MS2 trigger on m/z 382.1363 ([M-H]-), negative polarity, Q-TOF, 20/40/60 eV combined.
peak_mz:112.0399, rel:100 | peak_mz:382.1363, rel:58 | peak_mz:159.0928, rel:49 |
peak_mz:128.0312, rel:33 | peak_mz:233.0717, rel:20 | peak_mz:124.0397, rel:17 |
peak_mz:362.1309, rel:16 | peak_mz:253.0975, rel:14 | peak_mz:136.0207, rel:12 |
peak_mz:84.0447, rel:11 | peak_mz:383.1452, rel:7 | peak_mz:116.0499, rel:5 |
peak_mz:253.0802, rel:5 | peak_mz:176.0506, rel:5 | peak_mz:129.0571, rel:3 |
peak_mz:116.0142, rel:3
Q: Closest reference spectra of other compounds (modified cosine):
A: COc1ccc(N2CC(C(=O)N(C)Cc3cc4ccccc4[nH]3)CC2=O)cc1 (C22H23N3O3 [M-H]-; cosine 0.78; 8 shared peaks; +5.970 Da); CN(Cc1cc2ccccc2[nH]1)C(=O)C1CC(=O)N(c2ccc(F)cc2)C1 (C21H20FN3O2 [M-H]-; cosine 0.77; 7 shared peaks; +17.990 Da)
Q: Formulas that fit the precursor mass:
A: C21H19F2N3O2 (-2.5 ppm), C14H24F3N5S2 (+2.8 ppm), C16H25N5O2S2 (-3.6 ppm), C17H31Cl2NO2S (-4.4 ppm), C19H24F2NO3P (-6.8 ppm); 99 CHNOPSFCl formulas within 10 ppm
Q: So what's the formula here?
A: C21H19F2N3O2
Q: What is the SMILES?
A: CN(Cc1cc2ccccc2[nH]1)C(=O)C1CC(=O)N(c2c(F)cccc2F)C1
